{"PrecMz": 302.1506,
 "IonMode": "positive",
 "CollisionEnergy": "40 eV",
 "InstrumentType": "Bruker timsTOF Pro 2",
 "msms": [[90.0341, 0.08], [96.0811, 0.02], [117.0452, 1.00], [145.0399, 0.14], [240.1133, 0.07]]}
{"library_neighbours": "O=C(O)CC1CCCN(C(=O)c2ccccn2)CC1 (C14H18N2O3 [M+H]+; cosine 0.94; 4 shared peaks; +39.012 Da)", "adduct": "[M+H]+", "neutral_mass": "301.1426", "formula": "C16H19N3O3", "fragments": "240.1133 C14H14N3O+; 145.0399 C8H5N2O+; 117.0452 C7H5N2+; 90.0341 C6H4N+", "smiles": "Cc1nc(C(=O)N2CCCC(CCC(=O)O)C2)ccc1C#N"}
